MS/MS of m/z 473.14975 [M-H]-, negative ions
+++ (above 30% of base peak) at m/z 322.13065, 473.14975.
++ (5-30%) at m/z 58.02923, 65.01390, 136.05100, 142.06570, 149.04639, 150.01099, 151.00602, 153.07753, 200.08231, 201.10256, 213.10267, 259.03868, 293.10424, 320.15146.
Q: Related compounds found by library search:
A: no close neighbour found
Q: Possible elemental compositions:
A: C25H23ClN6O2 (-0.2 ppm), C22H29ClF2N2O3S (+3.1 ppm), C25H25F3N2O2S (-3.9 ppm); 168 CHNOPSFCl formulas within 5 ppm
Q: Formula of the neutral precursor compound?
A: C25H23ClN6O2
Q: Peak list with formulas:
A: 322.13065 C17H16N5O2-, 293.10424 C16H13N4O2-, 259.03868 C12H8ClN4O-, 213.10267 C13H13N2O-, 201.10256 C12H13N2O-, 149.04639 C6H5N4O-, 142.06570 C10H8N-, 58.02923 C2H4NO-
Q: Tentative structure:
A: O=C(CCCc1nnc2c(=O)n(-c3ccc(Cl)cc3)ccn12)NCCc1c[nH]c2ccccc12
Q: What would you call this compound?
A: 4-[7-(4-CHLOROPHENYL)-8-OXO-7H,8H-[1,2,4]TRIAZOLO[4,3-A]PYRAZIN-3-YL]-N-[2-(1H-INDOL-3-YL)ETHYL]BUTANAMIDE
Q: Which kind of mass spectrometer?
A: Orbitrap ID-X
Q: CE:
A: NCE 20/45/60 merged
